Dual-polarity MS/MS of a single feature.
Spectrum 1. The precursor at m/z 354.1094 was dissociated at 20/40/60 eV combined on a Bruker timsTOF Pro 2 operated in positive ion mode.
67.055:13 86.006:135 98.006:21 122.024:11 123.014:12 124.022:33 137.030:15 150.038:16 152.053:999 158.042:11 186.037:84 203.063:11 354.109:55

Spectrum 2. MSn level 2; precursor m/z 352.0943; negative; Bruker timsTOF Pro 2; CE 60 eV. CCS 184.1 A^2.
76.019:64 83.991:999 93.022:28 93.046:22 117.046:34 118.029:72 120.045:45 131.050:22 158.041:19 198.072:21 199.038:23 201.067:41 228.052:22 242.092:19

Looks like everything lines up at 353.1021 from 354.1094 as [M+H]+; 353.1016 from 352.0943 as [M-H]- neutral.
1. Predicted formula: C16H17F2N3O2S
2. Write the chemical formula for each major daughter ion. from the [M-H]- precursor, 201.067 C11H9N2O2-, 120.045 C7H6NO-, 118.029 C7H4NO-, 83.991 C3H2NS-, 76.019 C5H2N-
3. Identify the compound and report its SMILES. c1cc(OCC(F)F)ncc1C(=O)NC1(c2nccs2)CCCC1
